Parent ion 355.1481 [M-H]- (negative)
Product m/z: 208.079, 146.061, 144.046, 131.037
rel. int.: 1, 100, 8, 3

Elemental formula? C20H24N2O2S
Putative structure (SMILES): O=C(NC1CCCc2[nH]c(=O)ccc21)C1(c2cccs2)CCCCC1
MS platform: Bruker timsTOF Pro 2
CE: 20/40/60 eV combined
CCS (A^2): 193.4
